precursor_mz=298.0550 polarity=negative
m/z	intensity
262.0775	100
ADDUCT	[M+Cl]-
NEUTRAL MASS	263.0859
FORMULA	C16H10FN3
PRECURSOR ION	C16H10ClFN3-
SMILES	c12ccc(-c3ccc(F)nc3)cc1[nH]c1ccncc12
INSTRUMENT	Orbitrap ID-X
COLLISION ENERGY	merged NCE 15/20/60
